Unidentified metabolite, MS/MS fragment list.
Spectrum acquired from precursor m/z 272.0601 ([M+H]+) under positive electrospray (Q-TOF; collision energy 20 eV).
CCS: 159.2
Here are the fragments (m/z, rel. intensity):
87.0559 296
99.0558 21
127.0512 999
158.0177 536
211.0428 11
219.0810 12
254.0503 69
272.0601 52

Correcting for [M+H]+, the parent compound comes out at 272.0601 - 1.0073 = 271.0528 Da.
Only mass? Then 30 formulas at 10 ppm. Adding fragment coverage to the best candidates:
C6H8F3N5O4 -0.1 ppm, 99%
C11H11ClFN3O2 +1.6 ppm, 100%
C8H12ClF2N3O3 -2.6 ppm, 100%
C6H14ClN5O3S +8.2 ppm, 100%
C8H9N5O6 -9.1 ppm, 99%
Explained-intensity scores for C11H11ClFN3O2 and C8H12ClF2N3O3 are indistinguishable; the molecular formula is C11H11ClFN3O2 (+1.6 ppm, RDBE 7).
Given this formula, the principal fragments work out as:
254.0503 C11H10ClFN3O+, loss of water (H2O)
158.0177 C7H6ClFN+, loss of C4H6N2O2
127.0512 C5H7N2O2+, loss of C6H5ClFN
87.0559 C3H7N2O+, loss of C8H5ClFNO
Substructure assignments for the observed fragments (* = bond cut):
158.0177 *CNc1ccc(F)c(Cl)c1
127.0512 *CC(=O)N1CCNC1=O
87.0559 *N1CCNC1=O
Formula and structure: C11H11ClFN3O2; O=C(CNc1ccc(F)c(Cl)c1)N1CCNC1=O
